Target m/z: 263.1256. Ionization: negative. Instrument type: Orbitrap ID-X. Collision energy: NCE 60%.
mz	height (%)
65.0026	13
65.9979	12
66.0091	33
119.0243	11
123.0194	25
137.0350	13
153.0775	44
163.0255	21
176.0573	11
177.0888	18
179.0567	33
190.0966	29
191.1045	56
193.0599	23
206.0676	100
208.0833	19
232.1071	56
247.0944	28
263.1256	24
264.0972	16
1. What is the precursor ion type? [M-H]-
2. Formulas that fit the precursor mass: C11H24N2OS2 (-0.5 ppm), C16H18F2O (+1.2 ppm), C11H16N6O2 (-2.3 ppm), C6H16F4N6O (+2.7 ppm), C13H19F3O2 (-3.2 ppm); 6 CHNOPSFCl formulas within 5 ppm
3. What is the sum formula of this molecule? C11H16N6O2
4. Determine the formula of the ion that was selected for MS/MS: C11H15N6O2-
5. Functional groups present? methoxy, secondary amine, piperazine, pyrimidine
6. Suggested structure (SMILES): O(C)Cc1cc(=O)n2[nH]c(N3CCNCC3)nc2n1
